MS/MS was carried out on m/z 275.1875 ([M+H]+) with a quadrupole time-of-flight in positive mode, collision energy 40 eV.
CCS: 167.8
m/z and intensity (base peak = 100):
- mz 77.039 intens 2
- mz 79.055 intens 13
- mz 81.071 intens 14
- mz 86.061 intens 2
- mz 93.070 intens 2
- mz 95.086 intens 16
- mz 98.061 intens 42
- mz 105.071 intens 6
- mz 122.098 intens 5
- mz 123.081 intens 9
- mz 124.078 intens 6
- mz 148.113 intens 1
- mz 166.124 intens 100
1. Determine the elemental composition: C15H22N4O
2. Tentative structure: O=C(NCCn1cnnc1C1CC1)C1CC12CCCC2
